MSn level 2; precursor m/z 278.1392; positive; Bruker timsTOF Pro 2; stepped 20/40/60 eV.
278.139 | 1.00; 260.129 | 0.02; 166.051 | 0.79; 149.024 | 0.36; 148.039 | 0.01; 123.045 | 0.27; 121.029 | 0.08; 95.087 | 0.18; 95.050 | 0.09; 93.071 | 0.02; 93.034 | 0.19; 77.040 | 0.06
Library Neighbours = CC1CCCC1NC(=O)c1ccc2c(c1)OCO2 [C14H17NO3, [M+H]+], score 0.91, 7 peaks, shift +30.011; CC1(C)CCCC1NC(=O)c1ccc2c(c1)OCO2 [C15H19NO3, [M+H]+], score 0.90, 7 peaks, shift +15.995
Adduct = [M+H]+
Neutral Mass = 277.1314
Formula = C15H19NO4
Smiles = O=C(NC1CCC(CO)CC1)c1ccc2c(c1)OCO2
